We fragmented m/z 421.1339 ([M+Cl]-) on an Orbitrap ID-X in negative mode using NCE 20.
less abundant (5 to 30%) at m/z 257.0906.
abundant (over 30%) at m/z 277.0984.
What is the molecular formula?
C21H23FN2O4
From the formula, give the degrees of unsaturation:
11
Predicted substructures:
amide, ketone, carbamate, benzene ring
Structure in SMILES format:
CC(NC(=O)C(Cc1ccccc1)NC(=O)OCc1ccccc1)C(=O)CF
